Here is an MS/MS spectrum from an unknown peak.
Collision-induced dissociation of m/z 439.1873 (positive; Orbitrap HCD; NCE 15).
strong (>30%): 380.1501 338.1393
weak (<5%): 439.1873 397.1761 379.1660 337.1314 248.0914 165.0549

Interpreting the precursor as [M+H]+ gives M = 439.1873 - 1.0073, i.e. 438.1800 Da.
Within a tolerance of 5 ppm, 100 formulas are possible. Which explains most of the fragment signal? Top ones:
C16H28ClFN6O5 +1.5 ppm, 98%
C15H28FN6O6P +1.9 ppm, 98%
C14H30ClF3N6O2S +2.0 ppm, 98%
C24H26N2O6 +2.1 ppm, 99%
Rather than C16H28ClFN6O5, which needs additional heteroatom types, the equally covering C24H26N2O6 is selected (+2.1 ppm, RDBE 13).
Fragments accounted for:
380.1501 C22H22NO5+, loss of C2H5NO
379.1660 C22H23N2O4+, loss of C2H4O2
338.1393 C20H20NO4+, loss of C4H7NO2
Substructures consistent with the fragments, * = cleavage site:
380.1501 *C=C(Cc1cc(OC)c2c(c1)OCO2)N(CC(=O)Cc1ccccc1)C(C)=O
338.1393 *C=C(Cc1cc(OC)c2c(c1)OCO2)N(*)CC(=O)Cc1ccccc1
Class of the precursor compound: Organoheterocyclic compounds > Benzodioxoles
Name: Brasiliamide A; Formula: C24H26N2O6; SMILES: O(C)c1cc(CC(=CNC(C)=O)N(CC(=O)Cc2ccccc2)C(C)=O)cc2c1OCO2
